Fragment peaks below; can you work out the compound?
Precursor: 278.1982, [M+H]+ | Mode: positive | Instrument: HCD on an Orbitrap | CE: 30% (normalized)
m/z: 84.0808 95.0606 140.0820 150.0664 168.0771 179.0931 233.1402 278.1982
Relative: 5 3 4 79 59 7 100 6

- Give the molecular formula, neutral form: C14H23N5O
- What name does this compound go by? 5-[3-(dimethylamino)piperidine-1-carbonyl]-N,N-dimethylpyrazin-2-amine
- Predicted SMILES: CN(C)c1cnc(C(=O)N2CCCC(N(C)C)C2)cn1
